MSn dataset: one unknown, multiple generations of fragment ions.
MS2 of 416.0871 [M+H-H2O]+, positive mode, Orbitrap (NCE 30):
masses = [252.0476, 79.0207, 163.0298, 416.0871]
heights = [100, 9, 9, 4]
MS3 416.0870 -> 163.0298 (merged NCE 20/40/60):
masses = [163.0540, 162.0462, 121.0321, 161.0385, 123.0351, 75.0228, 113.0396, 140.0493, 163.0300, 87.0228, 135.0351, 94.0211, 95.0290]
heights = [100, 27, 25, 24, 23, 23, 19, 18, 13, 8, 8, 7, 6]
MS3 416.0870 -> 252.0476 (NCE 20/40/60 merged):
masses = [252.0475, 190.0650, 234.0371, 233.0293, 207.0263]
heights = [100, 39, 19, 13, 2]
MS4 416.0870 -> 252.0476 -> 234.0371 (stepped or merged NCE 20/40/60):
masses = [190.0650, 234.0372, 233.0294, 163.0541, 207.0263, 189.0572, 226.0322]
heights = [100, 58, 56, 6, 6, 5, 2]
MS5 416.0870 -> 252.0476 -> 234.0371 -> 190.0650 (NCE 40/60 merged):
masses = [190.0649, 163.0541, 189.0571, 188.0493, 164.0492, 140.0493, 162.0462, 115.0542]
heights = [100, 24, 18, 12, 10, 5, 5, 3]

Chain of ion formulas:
C23H15FN3O2S+ -(C15H11NOS)-> C8H4FN2O+
C23H15FN3O2S+ -(C8H5FN2O)-> C15H10NOS+ -(H2O)-> C15H8NS+ -(CS)-> C14H8N+
Question: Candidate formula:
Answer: C23H16FN3O3S
Question: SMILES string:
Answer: c1(C(=O)c2ccccc2NC(=O)CSc2nnc(-c3cccc(F)c3)o2)ccccc1
